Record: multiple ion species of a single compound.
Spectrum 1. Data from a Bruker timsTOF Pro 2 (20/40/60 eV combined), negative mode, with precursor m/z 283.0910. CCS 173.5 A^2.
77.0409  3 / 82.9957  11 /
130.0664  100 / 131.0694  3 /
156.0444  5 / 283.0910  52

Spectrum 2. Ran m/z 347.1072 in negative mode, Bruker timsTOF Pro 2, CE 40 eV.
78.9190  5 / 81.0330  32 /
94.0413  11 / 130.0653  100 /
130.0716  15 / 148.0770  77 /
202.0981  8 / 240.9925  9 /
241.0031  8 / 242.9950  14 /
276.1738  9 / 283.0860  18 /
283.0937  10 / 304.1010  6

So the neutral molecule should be 302.1088 from 283.0910 as [M-H-H2O]-, 302.1090 from 347.1072 as [M+HCOO]-.
Formula	C16H18N2O2S
Fragments	from the [M+HCOO]- precursor, 148.0770 C9H10NO-; 130.0653 C9H8N-
Smiles	c1ccc2c(c1)C(NC(=O)NC(C)c1cccs1)C(O)C2
